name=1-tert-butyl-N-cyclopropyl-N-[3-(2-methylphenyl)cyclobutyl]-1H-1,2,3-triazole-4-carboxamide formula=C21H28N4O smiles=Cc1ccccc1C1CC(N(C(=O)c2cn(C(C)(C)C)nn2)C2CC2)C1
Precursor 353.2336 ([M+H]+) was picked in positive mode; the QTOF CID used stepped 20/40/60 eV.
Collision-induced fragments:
++ [5–30 %]: m/z 153.078 [C6H9N4O+]; 117.071 [C9H9+]; 129.071 [C10H9+]; 115.055 [C9H7+]; 91.055 [C7H7+]; 353.235 [C21H29N4O+]; 125.072; 143.087 [C11H11+]
+++ [> 30 %]: m/z 145.102 [C11H13+]; 297.172 [C17H21N4O+]; 105.071 [C8H9+]; 130.079 [C10H10+]
Collision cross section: 194.8
